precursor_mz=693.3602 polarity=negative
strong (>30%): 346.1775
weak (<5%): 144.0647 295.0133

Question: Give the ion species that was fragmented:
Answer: [2M-H]-
Question: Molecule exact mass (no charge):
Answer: 347.1845
Question: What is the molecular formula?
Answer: C18H25N3O4
Question: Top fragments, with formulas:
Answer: 346.1775 C18H24N3O4-
Question: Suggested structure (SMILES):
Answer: Cn1nc(C(=O)N2CCC(C3CCC(C(=O)O)O3)CC2)cc1C1CC1
Question: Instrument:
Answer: Bruker timsTOF Pro 2
Question: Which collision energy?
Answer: 40 eV
Question: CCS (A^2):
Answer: 256.0
